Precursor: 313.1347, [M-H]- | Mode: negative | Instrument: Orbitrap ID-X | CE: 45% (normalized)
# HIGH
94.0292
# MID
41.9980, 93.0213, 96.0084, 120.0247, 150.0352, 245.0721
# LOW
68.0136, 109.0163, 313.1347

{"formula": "C18H19FN2O2", "smiles": "n1ccc(C(=O)NCc2ccc(F)cc2)cc1OC1CCCC1"}
